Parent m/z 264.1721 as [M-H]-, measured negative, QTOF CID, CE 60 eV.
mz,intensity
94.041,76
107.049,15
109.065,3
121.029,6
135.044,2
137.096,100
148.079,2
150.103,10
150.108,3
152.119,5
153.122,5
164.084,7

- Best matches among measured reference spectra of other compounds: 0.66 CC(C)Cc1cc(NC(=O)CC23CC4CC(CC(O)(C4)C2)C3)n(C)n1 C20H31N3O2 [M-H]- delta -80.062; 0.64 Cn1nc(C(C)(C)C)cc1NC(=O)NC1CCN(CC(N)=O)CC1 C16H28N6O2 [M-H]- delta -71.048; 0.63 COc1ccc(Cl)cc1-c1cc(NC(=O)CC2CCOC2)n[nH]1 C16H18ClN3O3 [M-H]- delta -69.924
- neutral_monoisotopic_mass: 265.1790
- Formula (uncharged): C14H23N3O2
- Exercise: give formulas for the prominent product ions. 164.084 C8H10N3O-, 150.103 C8H12N3-, 94.041 C4H4N3-
- What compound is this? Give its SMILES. c1c(CC(C)C)nn(C)c1NC(=O)C1CCOCC1
